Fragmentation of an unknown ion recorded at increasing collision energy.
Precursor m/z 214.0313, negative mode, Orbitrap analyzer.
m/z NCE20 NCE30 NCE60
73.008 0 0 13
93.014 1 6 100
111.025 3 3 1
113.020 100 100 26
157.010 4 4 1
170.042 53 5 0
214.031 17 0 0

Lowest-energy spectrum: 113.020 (C6H3F2-) on top. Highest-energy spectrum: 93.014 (C6H2F-) on top.
1. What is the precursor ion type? [M-H]-
2. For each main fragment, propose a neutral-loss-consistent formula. 170.042 C8H6F2NO-, 113.020 C6H3F2-, 93.014 C6H2F-, 73.008 C6H-
3. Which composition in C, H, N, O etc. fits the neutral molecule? C9H7F2NO3
4. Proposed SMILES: O=C(O)CNC(=O)c1cc(F)cc(F)c1
